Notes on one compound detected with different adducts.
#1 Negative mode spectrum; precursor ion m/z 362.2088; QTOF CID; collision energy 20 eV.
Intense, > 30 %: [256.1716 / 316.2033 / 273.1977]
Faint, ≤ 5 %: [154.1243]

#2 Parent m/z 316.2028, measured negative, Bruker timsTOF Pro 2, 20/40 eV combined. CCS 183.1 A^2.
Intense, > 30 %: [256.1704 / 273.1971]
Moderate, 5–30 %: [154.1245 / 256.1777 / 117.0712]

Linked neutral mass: 317.2106 from 362.2088 as [M+HCOO]-, 317.2101 from 316.2028 as [M-H]-
1. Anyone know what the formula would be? C18H27N3O2
2. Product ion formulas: from the [M-H]- precursor, 273.1971 C17H25N2O-; 256.1704 C17H22NO-; 154.1245 C9H16NO-; 117.0712 C9H9-
3. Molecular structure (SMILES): Cc1cccc(C(CC(=O)NC2CCCCCC2)NC(N)=O)c1
